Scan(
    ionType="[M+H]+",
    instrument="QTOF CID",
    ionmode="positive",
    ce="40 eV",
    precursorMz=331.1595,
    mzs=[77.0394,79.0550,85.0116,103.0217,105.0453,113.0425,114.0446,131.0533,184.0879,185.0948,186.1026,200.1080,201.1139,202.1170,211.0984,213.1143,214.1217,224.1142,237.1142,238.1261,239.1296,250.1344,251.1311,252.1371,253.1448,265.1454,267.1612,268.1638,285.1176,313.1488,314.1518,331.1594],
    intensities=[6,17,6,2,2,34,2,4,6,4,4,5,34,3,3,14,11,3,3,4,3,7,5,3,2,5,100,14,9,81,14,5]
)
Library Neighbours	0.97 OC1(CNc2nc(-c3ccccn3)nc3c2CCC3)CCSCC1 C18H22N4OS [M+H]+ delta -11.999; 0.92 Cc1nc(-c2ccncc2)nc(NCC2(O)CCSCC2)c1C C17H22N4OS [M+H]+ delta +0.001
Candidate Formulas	C17H22N4OS (+2.4 ppm), C13H27FO6S (+3.0 ppm), C13H28ClFN2O2S (-6.6 ppm), C19H23ClN2O (+7.1 ppm); 46 CHNOPSFCl formulas within 10 ppm
Formula	C17H22N4OS
Precursor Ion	C17H23N4OS+
Fragments	313.1488 C17H21N4S+; 285.1176 C15H17N4S+; 267.1612 C16H19N4+; 250.1344 C16H16N3+; 213.1143 C12H13N4+; 201.1139 C11H13N4+; 113.0425 C6H9S+; 79.0550 C6H7+
Rdbe	9
Groups	alcohol, thioether, pyridine, pyrimidine
Smiles	Cc1nc(-c2ccccn2)nc(NCC2(O)CCSCC2)c1C
